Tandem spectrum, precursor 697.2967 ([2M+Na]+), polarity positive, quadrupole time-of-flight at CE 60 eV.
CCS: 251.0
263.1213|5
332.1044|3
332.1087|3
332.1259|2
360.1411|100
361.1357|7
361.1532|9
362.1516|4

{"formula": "C18H19N5O2", "precursor_ion": "C36H38N10NaO4+"}
